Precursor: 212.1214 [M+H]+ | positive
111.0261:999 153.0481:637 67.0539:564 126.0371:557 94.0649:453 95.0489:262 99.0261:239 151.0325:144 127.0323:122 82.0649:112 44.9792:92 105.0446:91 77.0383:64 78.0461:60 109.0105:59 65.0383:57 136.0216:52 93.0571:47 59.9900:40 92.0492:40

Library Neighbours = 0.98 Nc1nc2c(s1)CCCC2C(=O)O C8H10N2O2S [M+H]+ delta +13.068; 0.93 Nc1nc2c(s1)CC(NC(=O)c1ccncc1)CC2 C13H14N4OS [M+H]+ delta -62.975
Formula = C10H17N3S
Class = Organonitrogen compounds / Amines
Smiles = CCCNC1CCc2nc(N)sc2C1
Name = pramipexole
Instrument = Orbitrap ID-X
Collision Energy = NCE 60%
